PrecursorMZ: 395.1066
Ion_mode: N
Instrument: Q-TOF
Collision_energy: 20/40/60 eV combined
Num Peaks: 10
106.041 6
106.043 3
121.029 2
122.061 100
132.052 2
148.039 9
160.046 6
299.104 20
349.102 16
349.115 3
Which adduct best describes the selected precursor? [M+HCOO]-. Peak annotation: 349.102 C17H15F2N2O4-; 299.104 C16H15N2O4-; 148.039 C8H6NO2-; 122.061 C7H8NO-; 106.041 C7H6O-. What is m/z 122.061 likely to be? C7H8NO-. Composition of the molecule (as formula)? C17H16F2N2O4. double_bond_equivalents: 10. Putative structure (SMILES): O=C(NCc1ccc2c(c1)OCO2)NCc1ccccc1OC(F)F. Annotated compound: 3-[(1,3-dioxaindan-5-yl)methyl]-1-{[2-(difluoromethoxy)phenyl]methyl}urea.
